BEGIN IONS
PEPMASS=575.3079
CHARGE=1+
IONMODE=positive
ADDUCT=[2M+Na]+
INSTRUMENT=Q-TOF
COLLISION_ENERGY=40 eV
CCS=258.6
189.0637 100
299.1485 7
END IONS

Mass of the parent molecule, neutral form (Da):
276.1586
What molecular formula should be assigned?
C14H20N4O2
Annotate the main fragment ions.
299.1485 C14H20N4NaO2+, 189.0637 C8H10N2NaO2+
Detected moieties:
amide, pyrazole
Best-matching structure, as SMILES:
Cc1cc(NC(=O)CC(C)n2nc(C)c(C)c2C)no1
